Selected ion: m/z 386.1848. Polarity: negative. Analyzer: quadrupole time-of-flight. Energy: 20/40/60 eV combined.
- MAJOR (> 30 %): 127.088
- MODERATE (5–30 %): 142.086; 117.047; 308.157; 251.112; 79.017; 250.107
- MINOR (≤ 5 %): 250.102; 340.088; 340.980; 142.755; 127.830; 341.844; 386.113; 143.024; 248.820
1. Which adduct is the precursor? [M+HCOO]-
2. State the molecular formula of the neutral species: C18H23N5O2
3. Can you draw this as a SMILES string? NC(=O)C1CCN(C(=O)NCc2cnn(Cc3ccccc3)c2)CC1
